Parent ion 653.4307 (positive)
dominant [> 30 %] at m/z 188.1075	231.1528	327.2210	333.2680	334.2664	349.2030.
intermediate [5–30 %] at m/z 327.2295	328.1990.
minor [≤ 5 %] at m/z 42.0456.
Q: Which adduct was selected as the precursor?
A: [2M+H]+
Q: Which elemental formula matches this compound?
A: C19H26N4O
Q: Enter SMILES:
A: Cc1c(C(C)NC(=O)N2CCC(c3ccccc3)C2C)cnn1C
Q: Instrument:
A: Bruker timsTOF Pro 2
Q: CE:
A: 40 eV
Q: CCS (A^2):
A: 256.8
